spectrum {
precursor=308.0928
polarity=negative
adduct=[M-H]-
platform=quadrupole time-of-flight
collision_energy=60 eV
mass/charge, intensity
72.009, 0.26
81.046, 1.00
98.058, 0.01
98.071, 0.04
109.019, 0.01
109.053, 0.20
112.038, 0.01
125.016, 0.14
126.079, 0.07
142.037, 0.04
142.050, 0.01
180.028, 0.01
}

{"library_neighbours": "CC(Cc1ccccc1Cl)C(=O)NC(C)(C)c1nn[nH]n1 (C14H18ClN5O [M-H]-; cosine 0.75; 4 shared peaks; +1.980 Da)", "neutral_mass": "309.0993", "candidate_formulas": "C8H19ClF3N5S (-0.3 ppm), C13H16ClN5O2 (+2.7 ppm), C9H20N5O3PS (-7.7 ppm); 47 CHNOPSFCl formulas within 10 ppm", "formula": "C13H16ClN5O2", "smiles": "CC(C)(NC(=O)C(O)Cc1ccccc1Cl)c1nnn[nH]1"}
